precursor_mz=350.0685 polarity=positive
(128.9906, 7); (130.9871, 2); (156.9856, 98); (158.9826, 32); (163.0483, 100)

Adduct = [M+H]+
Neutral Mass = 349.0605
Candidate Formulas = C14H12ClF4N3O (+2.1 ppm), C14H14F3NO4S (+4.8 ppm), C8H20ClN5O4S2 (-9.5 ppm); 100 CHNOPSFCl formulas within 10 ppm
Formula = C14H12ClF4N3O
Fragments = 163.0483 C6H6F3N2+; 156.9856 C7H3ClFO+; 128.9906 C6H3ClF+
Groups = amide; benzene ring; imidazole; trifluoromethyl; aryl fluoride; aryl chloride
Smiles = CN(Cc1nccn1CC(F)(F)F)C(=O)c1ccc(F)cc1Cl
Name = 2-chloro-4-fluoro-N-methyl-N-{[1-(2,2,2-trifluoroethyl)-1H-imidazol-2-yl]methyl}benzamide
Instrument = Bruker timsTOF Pro 2
Collision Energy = 40 eV
Ccs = 168.6
